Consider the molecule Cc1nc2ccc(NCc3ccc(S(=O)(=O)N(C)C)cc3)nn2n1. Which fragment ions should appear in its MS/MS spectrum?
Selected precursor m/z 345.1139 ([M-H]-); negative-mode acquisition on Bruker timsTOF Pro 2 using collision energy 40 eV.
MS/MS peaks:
133.0515[100]|106.0412[17]|139.9934[7]|184.0438[5]|105.0458[5]|108.0123[4]|237.1015[2]|104.0382[2]
Ion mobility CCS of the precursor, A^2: 194.1
